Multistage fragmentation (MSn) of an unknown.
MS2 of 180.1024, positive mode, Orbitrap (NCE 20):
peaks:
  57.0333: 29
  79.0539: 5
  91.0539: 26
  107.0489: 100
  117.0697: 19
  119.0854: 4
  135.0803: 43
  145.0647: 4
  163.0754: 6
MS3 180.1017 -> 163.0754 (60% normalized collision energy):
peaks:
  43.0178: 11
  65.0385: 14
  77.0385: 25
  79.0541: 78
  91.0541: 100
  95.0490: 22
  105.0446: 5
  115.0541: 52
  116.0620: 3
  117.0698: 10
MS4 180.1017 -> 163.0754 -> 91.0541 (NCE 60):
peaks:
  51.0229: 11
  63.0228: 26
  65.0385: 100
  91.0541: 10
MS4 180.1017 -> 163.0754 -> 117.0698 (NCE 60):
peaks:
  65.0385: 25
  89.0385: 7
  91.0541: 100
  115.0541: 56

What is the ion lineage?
C10H14NO2+ -(H3N)-> C10H11O2+ -(C3H4O2)-> C7H7+
C10H14NO2+ -(H3N)-> C10H11O2+ -(CH2O2)-> C9H9+
Question: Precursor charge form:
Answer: [M+H]+
Question: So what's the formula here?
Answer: C10H13NO2
Question: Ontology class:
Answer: Organic acids and derivatives / Carboxylic acids and derivatives
Question: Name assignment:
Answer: 2-amino-2-phenylbutanoic acid
Question: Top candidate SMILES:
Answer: CCC(N)(C(=O)O)c1ccccc1
